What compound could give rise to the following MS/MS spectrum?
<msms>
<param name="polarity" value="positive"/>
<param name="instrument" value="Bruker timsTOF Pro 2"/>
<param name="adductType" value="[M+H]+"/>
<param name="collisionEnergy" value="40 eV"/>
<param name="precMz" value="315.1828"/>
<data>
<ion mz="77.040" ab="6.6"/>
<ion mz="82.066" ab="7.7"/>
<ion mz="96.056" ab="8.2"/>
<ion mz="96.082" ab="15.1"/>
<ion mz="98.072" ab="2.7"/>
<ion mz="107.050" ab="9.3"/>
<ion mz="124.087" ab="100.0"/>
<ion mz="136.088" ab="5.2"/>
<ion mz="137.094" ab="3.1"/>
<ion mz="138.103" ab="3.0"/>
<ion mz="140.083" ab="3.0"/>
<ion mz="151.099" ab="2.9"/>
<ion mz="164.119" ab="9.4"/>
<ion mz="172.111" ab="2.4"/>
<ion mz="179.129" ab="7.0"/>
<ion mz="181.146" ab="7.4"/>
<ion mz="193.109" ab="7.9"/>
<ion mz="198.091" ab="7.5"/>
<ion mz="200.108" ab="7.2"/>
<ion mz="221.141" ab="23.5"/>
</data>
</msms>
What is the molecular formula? C17H22N4O2
Annotated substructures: amide, benzene ring, piperidine
Annotation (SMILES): CCn1cnnc1C1CCN(C(=O)COc2ccccc2)CC1
Proposed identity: 1-[4-(4-ethyl-4H-1,2,4-triazol-3-yl)piperidin-1-yl]-2-phenoxyethan-1-one
